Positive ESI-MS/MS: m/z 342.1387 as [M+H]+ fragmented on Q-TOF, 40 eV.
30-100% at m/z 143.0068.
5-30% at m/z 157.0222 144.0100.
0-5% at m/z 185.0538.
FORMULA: C16H21ClFN3O2
RDBE: 7
SMILES: n1oc(CCOC)nc1CNC(c1ccc(Cl)cc1F)C(C)C
